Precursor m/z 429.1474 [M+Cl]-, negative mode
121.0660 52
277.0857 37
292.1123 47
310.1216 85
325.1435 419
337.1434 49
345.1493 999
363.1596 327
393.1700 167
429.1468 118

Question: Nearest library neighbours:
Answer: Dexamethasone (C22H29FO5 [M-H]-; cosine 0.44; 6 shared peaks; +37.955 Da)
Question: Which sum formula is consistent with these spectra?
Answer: C21H27FO6
Question: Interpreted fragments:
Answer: 393.1700 C21H26FO6-, 363.1596 C20H24FO5-, 325.1435 C20H21O4-, 310.1216 C16H19FO5-
Question: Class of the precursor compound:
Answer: Steroids and steroid derivatives / Hydroxysteroids
Question: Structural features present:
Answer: ketone, alcohol, steroid-type tetracycle
Question: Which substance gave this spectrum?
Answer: triamcinolone
Question: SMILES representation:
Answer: CC12C=CC(=O)C=C1CCC1C3CC(O)C(O)(C(=O)CO)C3(C)CC(O)C12F
Question: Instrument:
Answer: Orbitrap ID-X
Question: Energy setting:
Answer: merged NCE 20/30/60
